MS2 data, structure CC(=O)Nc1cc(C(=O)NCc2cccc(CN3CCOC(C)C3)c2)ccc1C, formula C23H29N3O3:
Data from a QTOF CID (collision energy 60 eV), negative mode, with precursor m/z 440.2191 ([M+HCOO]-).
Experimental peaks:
# Strong (above 30% of base peak)
148.076; 280.145
# Medium (5-30%)
106.065; 116.053; 144.042; 146.059; 190.123; 253.139; 352.206; 394.216
# Weak (below 5%)
294.139
